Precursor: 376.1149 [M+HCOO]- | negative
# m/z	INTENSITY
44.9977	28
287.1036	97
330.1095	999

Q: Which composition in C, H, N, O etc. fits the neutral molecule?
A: C16H17N3O5
Q: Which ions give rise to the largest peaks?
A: 330.1095 C16H16N3O5-, 287.1036 C15H15N2O4-
Q: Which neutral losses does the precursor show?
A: CH2O2 (formic acid from the adduct) to 330.1095
Q: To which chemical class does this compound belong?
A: Pyrimidine 2-deoxyribonucleosides
Q: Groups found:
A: amide, alcohol, benzene ring, pyrimidine
Q: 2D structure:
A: O=C(Nc1ccn(C2CC(O)C(CO)O2)c(=O)n1)c1ccccc1
Q: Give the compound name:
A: N4-Benzoyl-2'-deoxycytidine
Q: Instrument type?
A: Orbitrap ID-X
Q: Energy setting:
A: NCE 20
